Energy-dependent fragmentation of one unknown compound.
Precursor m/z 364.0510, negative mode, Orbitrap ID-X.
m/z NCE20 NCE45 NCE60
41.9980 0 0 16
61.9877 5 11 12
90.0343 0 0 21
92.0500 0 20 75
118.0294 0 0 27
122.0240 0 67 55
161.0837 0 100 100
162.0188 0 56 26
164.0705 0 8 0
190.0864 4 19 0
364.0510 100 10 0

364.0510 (C18H16Cl2NO3-) dominates at low energy and 161.0837 (C10H11NO-) at high energy.
Adduct	[M-H]-
Fragments	190.0864 C11H12NO2-; 162.0188 C8H4NO3-; 161.0837 C10H11NO-; 118.0294 C7H4NO-; 92.0500 C6H6N-; 90.0343 C6H4N-; 41.9980 CNO-
Formula	C18H17Cl2NO3
Smiles	CC(C)C(=O)Nc1cccc(C(=O)OCc2ccc(Cl)c(Cl)c2)c1
